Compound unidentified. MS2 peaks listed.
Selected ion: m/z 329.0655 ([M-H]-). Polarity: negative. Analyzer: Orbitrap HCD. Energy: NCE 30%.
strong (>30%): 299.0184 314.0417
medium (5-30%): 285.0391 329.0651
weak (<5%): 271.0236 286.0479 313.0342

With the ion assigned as [M-H]-, the free molecule has mass 329.0655 + 1.0073 = 330.0728.
47 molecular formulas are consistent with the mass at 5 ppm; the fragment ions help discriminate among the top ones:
C13H18F4OS2 -2.3 ppm, 99%
C15H16F2O4S -2.9 ppm, 99%
C9H15F5O7 -3.1 ppm, 99%
C17H14O7 -3.6 ppm, 99%
C13H10F4N4O2 -3.7 ppm, 100%
Equal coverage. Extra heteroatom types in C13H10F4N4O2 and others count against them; C17H14O7 stands (-3.6 ppm, RDBE 11).
Going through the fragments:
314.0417 C16H10O7-, loss of a methyl radical (CH3)
299.0184 C15H7O7-, loss of C2H6
285.0391 C15H9O6-, loss of C2H4O
Name: Aurantio-obtusin; Formula: C17H14O7; SMILES: COc1c(O)cc2c(c1O)C(=O)c1c(cc(C)c(O)c1OC)C2=O
Can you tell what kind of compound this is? Anthraquinones
